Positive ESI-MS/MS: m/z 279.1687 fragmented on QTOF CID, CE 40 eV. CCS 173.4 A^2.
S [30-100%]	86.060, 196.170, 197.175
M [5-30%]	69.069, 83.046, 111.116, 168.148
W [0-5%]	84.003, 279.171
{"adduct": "[M+Na]+", "formula": "C13H24N2O3", "smiles": "CC1(C)CCCCC1CC(=O)NCCOC(N)=O", "name": "2-[2-(2,2-dimethylcyclohexyl)acetamido]ethyl carbamate"}
